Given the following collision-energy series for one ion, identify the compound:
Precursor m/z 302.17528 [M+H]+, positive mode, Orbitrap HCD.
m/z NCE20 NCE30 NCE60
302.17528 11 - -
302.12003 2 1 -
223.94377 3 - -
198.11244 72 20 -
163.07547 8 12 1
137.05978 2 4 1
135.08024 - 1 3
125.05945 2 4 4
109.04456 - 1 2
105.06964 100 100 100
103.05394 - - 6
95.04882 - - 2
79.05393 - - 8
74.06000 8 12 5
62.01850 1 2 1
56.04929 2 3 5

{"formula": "C18H23NO3", "smiles": "c1cc(OC)cc(OCC(O)CNC(C)c2ccccc2)c1"}
